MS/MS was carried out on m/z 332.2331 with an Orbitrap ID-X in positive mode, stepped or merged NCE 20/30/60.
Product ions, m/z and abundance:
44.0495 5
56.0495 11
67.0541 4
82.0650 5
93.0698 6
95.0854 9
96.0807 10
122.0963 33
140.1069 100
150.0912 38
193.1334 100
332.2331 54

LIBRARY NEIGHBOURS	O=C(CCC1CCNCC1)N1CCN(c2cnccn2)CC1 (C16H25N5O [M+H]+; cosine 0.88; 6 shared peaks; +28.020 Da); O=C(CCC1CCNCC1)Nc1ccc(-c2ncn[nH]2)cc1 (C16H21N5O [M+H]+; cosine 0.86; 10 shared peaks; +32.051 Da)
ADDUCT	[M+H]+
CANDIDATE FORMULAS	C19H29N3O2 (-0.5 ppm), C9H27F2N9O2 (+0.7 ppm), C14H29F4N3O (+3.5 ppm), C16H30FN3O3 (-3.9 ppm), C12H26FN9O (+4.2 ppm); 7 CHNOPSFCl formulas within 5 ppm
FORMULA	C19H29N3O2
SMILES	COc1cccc(N2CCN(C(=O)CCC3CCNCC3)CC2)c1
